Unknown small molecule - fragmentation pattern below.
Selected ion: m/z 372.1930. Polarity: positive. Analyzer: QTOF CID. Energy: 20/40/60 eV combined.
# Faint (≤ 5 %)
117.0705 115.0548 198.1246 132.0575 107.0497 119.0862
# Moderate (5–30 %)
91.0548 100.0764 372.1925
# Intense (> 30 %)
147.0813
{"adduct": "[M+H]+", "neutral_mass": "371.1845", "precursor_ion": "C20H26N3O4+", "fragments": "147.0813 C10H11O+; 100.0764 C5H10NO+; 91.0548 C7H7+", "diagnostic_ions": "91.0548 = benzyl/tropylium", "formula": "C20H25N3O4", "rdbe": "10", "groups": "amide, methoxy, benzene ring", "name": "N-[4-(3-ethyl-1,2,4-oxadiazol-5-yl)oxan-4-yl]-7-methoxy-2,3-dihydro-1H-indene-1-carboxamide", "smiles": "CCc1noc(C2(NC(=O)C3CCc4cccc(OC)c43)CCOCC2)n1"}
